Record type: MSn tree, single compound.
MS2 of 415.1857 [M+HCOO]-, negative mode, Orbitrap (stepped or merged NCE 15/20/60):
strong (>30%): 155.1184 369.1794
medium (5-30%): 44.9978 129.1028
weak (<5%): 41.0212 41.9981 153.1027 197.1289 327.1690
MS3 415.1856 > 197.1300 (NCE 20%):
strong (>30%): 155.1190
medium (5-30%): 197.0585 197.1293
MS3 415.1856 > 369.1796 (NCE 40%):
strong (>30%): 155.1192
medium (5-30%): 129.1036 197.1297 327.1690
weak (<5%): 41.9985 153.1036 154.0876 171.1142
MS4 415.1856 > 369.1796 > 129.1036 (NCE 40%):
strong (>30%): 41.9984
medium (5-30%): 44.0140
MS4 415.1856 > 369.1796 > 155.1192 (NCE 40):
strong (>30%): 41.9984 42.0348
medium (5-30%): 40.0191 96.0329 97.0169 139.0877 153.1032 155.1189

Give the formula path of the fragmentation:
C20H26F3N2O4- -(C10H9F3O2)-> C10H17N2O2-
C20H26F3N2O4- -(CH2O2)-> C19H24F3N2O2- -(C13H11F3O)-> C6H13N2O-
C20H26F3N2O4- -(CH2O2)-> C19H24F3N2O2- -(C11H9F3O)-> C8H15N2O-
- what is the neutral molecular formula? C19H25F3N2O2
- Putative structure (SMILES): CCC(C)C(NC(C)=O)C(=O)NC1CC(c2ccc(C(F)(F)F)cc2)C1
